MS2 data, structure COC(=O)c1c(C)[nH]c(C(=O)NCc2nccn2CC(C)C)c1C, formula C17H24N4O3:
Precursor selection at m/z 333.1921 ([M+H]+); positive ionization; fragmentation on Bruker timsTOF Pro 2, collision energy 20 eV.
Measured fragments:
• (137.1078,27)
• (154.1345,100)
• (180.1138,39)
• (333.1930,20)
Collision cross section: 186.9
